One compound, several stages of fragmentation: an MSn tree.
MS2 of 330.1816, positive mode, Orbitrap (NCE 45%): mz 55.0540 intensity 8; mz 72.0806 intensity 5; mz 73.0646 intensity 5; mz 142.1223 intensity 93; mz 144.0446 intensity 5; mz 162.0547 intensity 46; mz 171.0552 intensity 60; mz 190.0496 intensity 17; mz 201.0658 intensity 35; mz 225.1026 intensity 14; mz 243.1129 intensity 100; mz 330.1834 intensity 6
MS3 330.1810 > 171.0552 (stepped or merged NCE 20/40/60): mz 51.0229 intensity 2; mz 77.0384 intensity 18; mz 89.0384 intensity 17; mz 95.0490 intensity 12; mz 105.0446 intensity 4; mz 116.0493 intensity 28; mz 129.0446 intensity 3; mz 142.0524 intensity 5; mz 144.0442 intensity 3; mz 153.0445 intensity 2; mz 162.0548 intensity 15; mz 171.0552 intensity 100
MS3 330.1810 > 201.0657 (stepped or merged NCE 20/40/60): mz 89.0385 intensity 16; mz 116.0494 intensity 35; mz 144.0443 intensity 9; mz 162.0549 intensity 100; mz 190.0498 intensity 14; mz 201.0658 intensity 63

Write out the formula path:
C18H24N3O3+ -(C8H17NO2)-> C10H7N2O+
C18H24N3O3+ -(C7H15NO)-> C11H9N2O2+
ADDUCT: [M+H]+
FORMULA: C18H23N3O3
SMILES: O=C(NCCCCN1CCOCC1)c1cc(=O)c2ccccc2[nH]1
